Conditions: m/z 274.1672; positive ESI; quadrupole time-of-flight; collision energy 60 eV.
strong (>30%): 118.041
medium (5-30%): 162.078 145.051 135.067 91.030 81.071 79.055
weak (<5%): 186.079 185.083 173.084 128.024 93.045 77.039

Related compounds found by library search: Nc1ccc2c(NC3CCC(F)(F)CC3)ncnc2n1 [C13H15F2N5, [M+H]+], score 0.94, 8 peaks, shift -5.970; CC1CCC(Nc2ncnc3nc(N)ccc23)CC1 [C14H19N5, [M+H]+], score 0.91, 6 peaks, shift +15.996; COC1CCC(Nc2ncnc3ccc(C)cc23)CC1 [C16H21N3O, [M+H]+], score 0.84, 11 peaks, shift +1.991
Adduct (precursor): [M+H]+
Which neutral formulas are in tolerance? C11H20FN5O2 (-0.7 ppm), C14H19N5O (+3.5 ppm), C9H19F4N5 (+8.3 ppm); 10 CHNOPSFCl formulas within 10 ppm
Elemental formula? C14H19N5O
Product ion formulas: 162.078 C7H8N5+; 145.051 C7H5N4+; 81.071 C6H9+; 79.055 C6H7+; 77.039 C6H5+
Neutral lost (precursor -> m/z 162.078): C7H12O
Unsaturation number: 8
Which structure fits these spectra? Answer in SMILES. COC1CCC(Nc2ncnc3nc(N)ccc23)CC1
